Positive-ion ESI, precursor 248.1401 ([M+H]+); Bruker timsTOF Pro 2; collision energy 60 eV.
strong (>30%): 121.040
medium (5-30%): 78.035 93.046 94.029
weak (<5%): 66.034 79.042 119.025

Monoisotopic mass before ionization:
247.1321
What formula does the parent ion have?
C13H18N3O2+
Fragment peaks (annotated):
121.040 C6H5N2O+, 93.046 C5H5N2+, 78.035 C5H4N+
The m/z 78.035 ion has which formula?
C5H4N+
To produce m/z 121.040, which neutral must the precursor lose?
C7H13NO
State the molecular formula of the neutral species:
C13H17N3O2
Sum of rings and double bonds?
7
Substructure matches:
urea, pyridine, piperidine
Name:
rac-(3aR,7aS)-N-(pyridin-3-yl)-octahydrofuro[3,2-c]pyridine-5-carboxamide
2D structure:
O=C(Nc1cccnc1)N1CCC2OCCC2C1
